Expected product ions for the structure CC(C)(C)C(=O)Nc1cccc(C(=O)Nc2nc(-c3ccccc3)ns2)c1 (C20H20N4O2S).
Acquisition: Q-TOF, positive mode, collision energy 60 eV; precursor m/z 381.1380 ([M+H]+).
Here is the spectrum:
intense (>30%): [176.1075; 204.1027]
moderate (5-30%): [85.0647; 91.0544; 92.0502; 93.0335; 105.0700; 107.0860; 117.0704; 120.0446; 121.0288; 131.0858; 132.0844; 133.0952; 134.0965; 143.0732; 148.1125; 158.0978; 159.0808; 161.0841]
CCS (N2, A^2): 201.4
